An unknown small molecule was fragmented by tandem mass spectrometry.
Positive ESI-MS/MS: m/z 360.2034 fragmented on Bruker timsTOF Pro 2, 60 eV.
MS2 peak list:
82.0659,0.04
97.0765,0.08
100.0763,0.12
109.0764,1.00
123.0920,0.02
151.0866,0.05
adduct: [M+H]+
fragments: 109.0764 C6H9N2+, 100.0763 C5H10NO+, 97.0765 C5H9N2+
formula: C18H25N5O3
smiles: Cc1c(CCC(=O)N2CCOC(C)C2c2nc(C3CC3)no2)cnn1C
